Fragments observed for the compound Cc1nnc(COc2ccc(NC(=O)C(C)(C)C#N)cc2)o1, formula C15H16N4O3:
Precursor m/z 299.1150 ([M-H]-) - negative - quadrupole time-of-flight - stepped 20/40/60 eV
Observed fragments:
+++ >30%	134.0248; 202.0751
++ 5-30%	78.0356; 106.0304
